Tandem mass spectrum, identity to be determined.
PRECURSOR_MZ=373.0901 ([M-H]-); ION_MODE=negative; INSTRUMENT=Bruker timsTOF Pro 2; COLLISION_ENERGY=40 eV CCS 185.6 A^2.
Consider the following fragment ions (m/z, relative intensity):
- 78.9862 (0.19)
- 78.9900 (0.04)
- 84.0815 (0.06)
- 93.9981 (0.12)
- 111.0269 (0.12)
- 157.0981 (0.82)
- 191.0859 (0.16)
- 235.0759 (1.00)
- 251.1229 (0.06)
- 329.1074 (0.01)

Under [M-H]-, neutral M equals 373.0901 + 1.0073 = 374.0974 Da.
Formula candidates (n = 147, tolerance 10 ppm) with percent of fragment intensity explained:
C13H16F2N6O3S +0.3 ppm, 100%
C15H22N2O5S2 +1.0 ppm, 100%
C12H23FN2O6S2 -2.1 ppm, 100%
Tied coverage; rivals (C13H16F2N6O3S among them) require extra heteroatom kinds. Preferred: C15H22N2O5S2, +1.0 ppm, RDBE 6.
Reading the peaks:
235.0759 C8H15N2O4S-, loss of C7H6OS
191.0859 C7H15N2O2S-, loss of C8H6O3S
157.0981 C7H13N2O2-, loss of C8H8O3S2
111.0269 C6H7S-, loss of C9H14N2O5S
78.9862 CH3O2S-, loss of C14H18N2O3S
Candidate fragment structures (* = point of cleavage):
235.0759 *N(CC(=O)O)C1CCN(S(C)(=O)=O)CC1
191.0859 *CN(*)C1CCN(S(C)(=O)=O)CC1
157.0981 *N1CCC(N(*)CC(=O)O)CC1
111.0269 *C(C)c1cccs1
Which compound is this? 2-[N-(1-methanesulfonylpiperidin-4-yl)-2-(thiophen-2-yl)propanamido]acetic acid, C15H22N2O5S2, SMILES CC(C(=O)N(CC(=O)O)C1CCN(S(C)(=O)=O)CC1)c1cccs1.
